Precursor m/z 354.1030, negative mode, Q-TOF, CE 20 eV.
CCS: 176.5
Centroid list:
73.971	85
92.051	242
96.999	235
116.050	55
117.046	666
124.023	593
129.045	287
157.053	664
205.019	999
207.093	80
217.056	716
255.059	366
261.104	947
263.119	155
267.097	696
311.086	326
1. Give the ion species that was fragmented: [M-H]-
2. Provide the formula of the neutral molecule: C17H17N5O2S
3. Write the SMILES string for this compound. CC(C(=O)Nc1ccccc1)S(=O)Cc1nnnn1-c1ccccc1
